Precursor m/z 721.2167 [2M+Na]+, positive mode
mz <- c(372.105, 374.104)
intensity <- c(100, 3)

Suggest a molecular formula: C18H20FNO3S
Instrument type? Bruker timsTOF Pro 2
CE: 20 eV
Collision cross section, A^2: 244.9
